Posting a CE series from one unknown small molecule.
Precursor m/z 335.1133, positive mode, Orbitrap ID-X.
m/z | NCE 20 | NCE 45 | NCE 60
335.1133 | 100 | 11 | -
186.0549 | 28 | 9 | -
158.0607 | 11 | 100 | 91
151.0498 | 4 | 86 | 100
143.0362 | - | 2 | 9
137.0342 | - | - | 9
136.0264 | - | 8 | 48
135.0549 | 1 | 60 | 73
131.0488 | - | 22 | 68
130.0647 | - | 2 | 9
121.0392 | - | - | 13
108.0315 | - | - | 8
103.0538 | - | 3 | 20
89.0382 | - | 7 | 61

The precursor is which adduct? [M+H]+
Annotate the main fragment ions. 158.0607 C10H8NO+
Formula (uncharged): C18H14N4O3
Compound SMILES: COc1ccc(-c2noc(-c3cc4ccccc4c(=O)n3C)n2)cn1
